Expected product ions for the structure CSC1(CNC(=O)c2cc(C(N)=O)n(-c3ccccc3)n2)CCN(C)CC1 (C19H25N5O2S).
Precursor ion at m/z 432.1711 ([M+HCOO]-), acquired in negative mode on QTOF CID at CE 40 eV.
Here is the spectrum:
s [over 30%]: 295.156 [C17H19N4O-]	338.163 [C18H20N5O2-]	386.167 [C19H24N5O2S-] | w [up to 5%]: 92.050	116.052	186.070	343.162 [C18H23N4OS-]
CCS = 209.7
